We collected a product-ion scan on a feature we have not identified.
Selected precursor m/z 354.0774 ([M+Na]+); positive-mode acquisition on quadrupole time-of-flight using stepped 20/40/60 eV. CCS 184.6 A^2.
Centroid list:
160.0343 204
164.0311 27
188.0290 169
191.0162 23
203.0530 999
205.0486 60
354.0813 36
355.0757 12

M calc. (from [M+Na]+): 354.0774 - 22.9892 = 331.0882 Da
Accurate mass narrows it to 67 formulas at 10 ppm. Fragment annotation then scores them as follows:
C15H11F2N5O2 +0.3 ppm, 99%
C17H17NO4S +1.1 ppm, 99%
C14H18FNO5S -2.4 ppm, 99%
C14H15F2NO6 +4.3 ppm, 99%
Both C17H17NO4S and C15H11F2N5O2 annotate the same product ions, yet the formula is C17H17NO4S (+1.1 ppm, RDBE 10).
Fragment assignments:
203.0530 C12H11OS+, loss of C5H6NNaO3
188.0290 C11H8OS+, loss of C6H9NNaO3
160.0343 C10H8S+, loss of C7H9NNaO4
Here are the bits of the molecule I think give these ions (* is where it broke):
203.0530 *Cc1ccc(-c2ccc(OC)cc2)s1
188.0290 *c1ccc(-c2ccc(OC)cc2)s1
160.0343 *c1ccc(-c2ccc(*)s2)cc1
Everything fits COc1ccc(-c2ccc(CNC(=O)C3(C(=O)O)CC3)s2)cc1, a C17H17NO4S molecule.
